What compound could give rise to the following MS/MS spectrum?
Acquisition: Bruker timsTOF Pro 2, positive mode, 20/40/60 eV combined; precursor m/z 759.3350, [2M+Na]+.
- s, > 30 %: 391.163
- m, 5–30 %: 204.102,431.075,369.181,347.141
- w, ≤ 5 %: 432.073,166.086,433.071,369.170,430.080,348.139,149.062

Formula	C21H24N2O4
Name	2-ethoxy-N-[1-(2-ethyl-3-oxo-3,4-dihydro-2H-1,4-benzoxazin-7-yl)ethyl]benzamide
Smiles	CCOc1ccccc1C(=O)NC(C)c1ccc2c(c1)OC(CC)C(=O)N2
